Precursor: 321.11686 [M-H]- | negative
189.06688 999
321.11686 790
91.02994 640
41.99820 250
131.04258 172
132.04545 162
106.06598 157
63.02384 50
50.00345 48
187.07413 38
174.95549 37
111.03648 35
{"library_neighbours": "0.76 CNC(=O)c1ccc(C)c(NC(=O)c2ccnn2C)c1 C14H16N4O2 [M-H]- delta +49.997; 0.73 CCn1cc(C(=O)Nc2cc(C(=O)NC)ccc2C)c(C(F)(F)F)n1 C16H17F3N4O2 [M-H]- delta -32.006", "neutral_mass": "322.1241", "candidate_formulas": "C15H16F2N4O2 (0.0 ppm), C12H20ClF5N2 (+1.9 ppm), C10H17ClF2N8 (+2.7 ppm); 26 CHNOPSFCl formulas within 5 ppm", "formula": "C15H16F2N4O2", "smiles": "CNC(=O)c1ccc(C)c(NC(=O)c2cn(C)nc2C(F)F)c1", "name": "3-(difluoromethyl)-1-methyl-N-[2-methyl-5-(methylcarbamoyl)phenyl]-1H-pyrazole-4-carboxamide", "instrument": "Orbitrap ID-X", "collision_energy": "NCE 20/30/60 merged"}
